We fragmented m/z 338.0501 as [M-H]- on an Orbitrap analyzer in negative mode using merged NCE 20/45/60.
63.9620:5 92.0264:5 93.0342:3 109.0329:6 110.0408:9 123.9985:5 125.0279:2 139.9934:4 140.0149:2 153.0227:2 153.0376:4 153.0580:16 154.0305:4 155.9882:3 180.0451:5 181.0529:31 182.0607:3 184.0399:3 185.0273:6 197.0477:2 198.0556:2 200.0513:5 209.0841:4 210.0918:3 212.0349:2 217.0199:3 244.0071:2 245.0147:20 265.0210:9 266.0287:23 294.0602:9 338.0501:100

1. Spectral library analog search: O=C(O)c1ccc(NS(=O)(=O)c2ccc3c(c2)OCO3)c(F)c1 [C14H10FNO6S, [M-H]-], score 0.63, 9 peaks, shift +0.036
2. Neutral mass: 339.0577
3. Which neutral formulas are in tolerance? C15H14FNO5S (-0.9 ppm), C7H16ClF2N5O4S (-1.7 ppm), C10H14F5NO4S (+3.0 ppm), C9H18N5O3PS2 (-4.4 ppm), C7H13ClF3N5O5 (+4.9 ppm); 49 CHNOPSFCl formulas within 5 ppm
4. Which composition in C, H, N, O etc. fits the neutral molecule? C15H14FNO5S
5. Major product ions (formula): 294.0602 C14H13FNO3S-, 266.0287 C12H9FNO3S-, 265.0210 C12H8FNO3S-, 245.0147 C12H7NO3S-, 110.0408 C6H5FN-
6. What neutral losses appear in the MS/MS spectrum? CO2 (carbon dioxide) to 294.0602
7. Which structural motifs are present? carboxylic acid; aniline nitrogen; sulfonamide; benzene ring; aryl fluoride
8. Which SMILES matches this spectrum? CCOc1cccc(S(=O)(=O)Nc2ccc(C(=O)O)cc2F)c1
